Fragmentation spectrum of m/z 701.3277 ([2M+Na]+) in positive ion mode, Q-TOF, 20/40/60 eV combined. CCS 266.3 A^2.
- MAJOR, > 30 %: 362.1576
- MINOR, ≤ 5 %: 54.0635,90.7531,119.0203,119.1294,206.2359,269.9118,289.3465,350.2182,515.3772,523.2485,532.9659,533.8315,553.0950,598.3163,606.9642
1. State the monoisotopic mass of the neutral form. 339.1695
2. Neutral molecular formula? C18H21N5O2
3. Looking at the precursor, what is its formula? C36H42N10NaO4+
4. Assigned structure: Cc1n[nH]nc1C(=O)N(Cc1ccc(C(=O)NC2CC2)cc1)C1CC1
5. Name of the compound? N-cyclopropyl-N-{[4-(cyclopropylcarbamoyl)phenyl]methyl}-5-methyl-2H-1,2,3-triazole-4-carboxamide
